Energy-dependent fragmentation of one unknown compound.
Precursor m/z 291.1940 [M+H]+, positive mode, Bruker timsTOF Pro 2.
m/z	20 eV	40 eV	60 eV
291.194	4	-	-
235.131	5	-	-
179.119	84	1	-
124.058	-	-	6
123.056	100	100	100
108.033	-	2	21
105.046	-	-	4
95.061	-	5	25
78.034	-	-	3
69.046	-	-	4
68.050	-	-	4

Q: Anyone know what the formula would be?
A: C14H22N6O
Q: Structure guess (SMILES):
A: CCc1c(C(=O)NC(C)c2nc[nH]n2)cnn1C(C)(C)C
Q: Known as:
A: 1-tert-butyl-5-ethyl-N-[1-(1H-1,2,4-triazol-3-yl)ethyl]-1H-pyrazole-4-carboxamide
